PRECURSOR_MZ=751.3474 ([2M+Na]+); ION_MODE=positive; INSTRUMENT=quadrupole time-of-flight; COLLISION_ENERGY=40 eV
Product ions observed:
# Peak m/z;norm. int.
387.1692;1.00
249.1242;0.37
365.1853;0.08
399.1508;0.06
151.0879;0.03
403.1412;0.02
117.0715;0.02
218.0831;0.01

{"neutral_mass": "364.1787", "formula": "C22H24N2O3", "precursor_ion": "C44H48N4NaO6+", "smiles": "CN(C(=O)c1cccc(NC(=O)C2CCCO2)c1)C1CCc2ccccc21", "name": "N-{3-[(2,3-dihydro-1H-inden-1-yl)(methyl)carbamoyl]phenyl}oxolane-2-carboxamide"}
